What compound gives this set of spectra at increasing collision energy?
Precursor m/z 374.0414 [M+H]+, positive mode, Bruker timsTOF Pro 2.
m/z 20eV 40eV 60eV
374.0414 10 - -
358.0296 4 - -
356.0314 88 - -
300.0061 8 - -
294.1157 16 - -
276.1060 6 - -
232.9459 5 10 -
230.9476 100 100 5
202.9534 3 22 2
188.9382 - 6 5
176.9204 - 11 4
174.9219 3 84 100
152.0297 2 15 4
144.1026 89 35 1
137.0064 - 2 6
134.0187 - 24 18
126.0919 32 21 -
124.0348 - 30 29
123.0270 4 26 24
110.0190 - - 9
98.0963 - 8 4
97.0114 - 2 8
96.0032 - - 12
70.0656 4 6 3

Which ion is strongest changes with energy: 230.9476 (C8H8BrOS+) at the low end, 174.9219 (C5H4BrS+) at the high end.
1. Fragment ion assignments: 356.0314 C15H19BrNO2S+, 294.1157 C15H20NO3S+, 230.9476 C8H8BrOS+, 202.9534 C7H8BrS+, 174.9219 C5H4BrS+, 152.0297 C8H8OS+, 144.1026 C7H14NO2+, 134.0187 C8H6S+
2. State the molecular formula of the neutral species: C15H20BrNO3S
3. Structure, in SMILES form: CC(CN(C(=O)CCCc1ccc(Br)s1)C1CC1)C(=O)O
